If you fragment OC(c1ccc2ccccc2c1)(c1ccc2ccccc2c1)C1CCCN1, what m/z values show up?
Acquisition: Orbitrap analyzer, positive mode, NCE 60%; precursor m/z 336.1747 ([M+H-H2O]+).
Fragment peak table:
strong (>30%): 180.0806 [C13H10N+]
medium (5-30%): 208.1121 [C15H14N+] 130.0647 141.0695 [C11H9+] 167.0729 [C12H9N+]
weak (<5%): 267.1183 252.0937 165.0688 153.0695 [C12H9+] 279.1172 [C22H15+] 207.1046 [C15H13N+] 166.0645 [C12H8N+]
